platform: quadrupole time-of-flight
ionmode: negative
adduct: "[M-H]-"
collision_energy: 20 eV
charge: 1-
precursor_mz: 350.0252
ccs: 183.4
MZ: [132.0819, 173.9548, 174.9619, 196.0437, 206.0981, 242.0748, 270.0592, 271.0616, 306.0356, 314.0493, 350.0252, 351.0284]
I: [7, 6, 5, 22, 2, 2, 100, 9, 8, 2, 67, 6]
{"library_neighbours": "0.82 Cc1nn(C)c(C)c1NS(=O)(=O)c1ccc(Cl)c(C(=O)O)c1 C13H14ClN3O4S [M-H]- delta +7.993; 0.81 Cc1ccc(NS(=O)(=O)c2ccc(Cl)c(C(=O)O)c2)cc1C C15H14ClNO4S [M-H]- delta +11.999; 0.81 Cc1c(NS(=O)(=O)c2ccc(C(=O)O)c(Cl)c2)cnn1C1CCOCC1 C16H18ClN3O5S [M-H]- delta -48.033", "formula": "C16H14ClNO4S", "precursor_ion": "C16H13ClNO4S-", "fragments": "306.0356 C15H13ClNO2S-; 270.0592 C15H12NO2S-; 196.0437 C9H10NO2S-; 173.9548 C6H3ClO2S-; 132.0819 C9H10N-", "smiles": "OC(=O)c1ccc(Cl)c(S(=O)(=O)Nc2ccc3c(c2)CCC3)c1", "name": "4-chloro-3-[(2,3-dihydro-1H-inden-5-yl)sulfamoyl]benzoic acid"}
